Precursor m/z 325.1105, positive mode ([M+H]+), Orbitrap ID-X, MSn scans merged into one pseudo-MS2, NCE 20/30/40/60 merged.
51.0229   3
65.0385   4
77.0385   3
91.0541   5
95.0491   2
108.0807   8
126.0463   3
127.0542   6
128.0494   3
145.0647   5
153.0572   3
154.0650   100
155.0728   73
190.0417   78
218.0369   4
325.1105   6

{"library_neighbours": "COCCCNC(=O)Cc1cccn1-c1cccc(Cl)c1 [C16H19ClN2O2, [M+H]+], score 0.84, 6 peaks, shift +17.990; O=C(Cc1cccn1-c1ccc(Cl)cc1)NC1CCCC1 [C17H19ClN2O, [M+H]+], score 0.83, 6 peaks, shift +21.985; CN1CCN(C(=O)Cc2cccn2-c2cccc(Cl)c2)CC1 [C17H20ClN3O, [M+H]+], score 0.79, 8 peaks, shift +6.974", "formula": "C19H17ClN2O", "fragments": "190.0417 C11H9ClN+, 155.0728 C11H9N+, 154.0650 C11H8N+, 127.0542 C10H7+, 108.0807 C7H10N+", "diagnostic_ions": "77.0385 = phenyl", "smiles": "Cc1ccccc1NC(=O)Cc1cccn1-c1ccc(Cl)cc1"}
